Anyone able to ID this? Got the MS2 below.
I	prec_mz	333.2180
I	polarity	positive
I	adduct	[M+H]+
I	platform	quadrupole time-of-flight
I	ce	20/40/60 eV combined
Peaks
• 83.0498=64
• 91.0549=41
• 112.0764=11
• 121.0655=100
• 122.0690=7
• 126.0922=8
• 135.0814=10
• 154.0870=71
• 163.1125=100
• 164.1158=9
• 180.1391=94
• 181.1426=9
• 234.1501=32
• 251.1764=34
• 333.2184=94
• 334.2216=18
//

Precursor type [M+H]+; M(neutral) = 333.2180 - 1.0073 = 332.2107 Da.
Mass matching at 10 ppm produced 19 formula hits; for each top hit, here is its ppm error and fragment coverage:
C12H28N8OS +0.1 ppm, 93%
C19H28N2O3 +2.2 ppm, 96%
C13H29N6O2P +5.3 ppm, 94%
C12H25FN8O2 +6.8 ppm, 94%
C14H26F2N6O -8.7 ppm, 76%
Selected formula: C19H28N2O3 (error +2.2 ppm, RDBE 7).
Fragment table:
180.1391 C11H18NO+, loss of C8H11NO2
163.1125 C11H15O+, loss of C8H14N2O2
154.0870 C8H12NO2+, loss of C11H17NO
91.0549 C7H7+, loss of C12H22N2O3
83.0498 C5H7O+, loss of C14H22N2O2
Cleaved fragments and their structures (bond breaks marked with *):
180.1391 *NCC(C)(C)c1ccccc1OC
163.1125 *CC(C)(C)c1ccccc1OC
154.0870 *C(=O)CCNC(=O)C1CC1C
83.0498 *C(=O)C1CC1C
These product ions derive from c1(OC)ccccc1C(C)(C)CNC(=O)CCNC(=O)C1CC1C, molecular formula C19H28N2O3.
